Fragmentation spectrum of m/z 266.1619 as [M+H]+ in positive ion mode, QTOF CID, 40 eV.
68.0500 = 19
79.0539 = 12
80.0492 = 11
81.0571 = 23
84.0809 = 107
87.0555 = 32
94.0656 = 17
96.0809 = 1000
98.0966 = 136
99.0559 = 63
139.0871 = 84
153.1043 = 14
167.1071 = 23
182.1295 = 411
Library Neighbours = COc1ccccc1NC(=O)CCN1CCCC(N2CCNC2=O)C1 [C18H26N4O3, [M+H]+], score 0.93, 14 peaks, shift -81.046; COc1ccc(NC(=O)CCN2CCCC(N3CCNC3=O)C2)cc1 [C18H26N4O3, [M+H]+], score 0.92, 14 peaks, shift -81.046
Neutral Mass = 265.1539
Candidate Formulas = C12H19N5O2 (+2.8 ppm), C10H24N3O3P (-3.4 ppm), C12H27NOS2 (+4.6 ppm); 8 CHNOPSFCl formulas within 10 ppm
Formula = C12H19N5O2
Fragments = 182.1295 C9H16N3O+; 139.0871 C7H11N2O+; 99.0559 C4H7N2O+; 98.0966 C6H12N+; 96.0809 C6H10N+; 87.0555 C3H7N2O+; 84.0809 C5H10N+
Diagnostic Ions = 84.0809 = tetrahydropyridinium (piperidine type)
Rdbe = 6
Smiles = Cc1noc(CN2CCCC(N3CCNC3=O)C2)n1
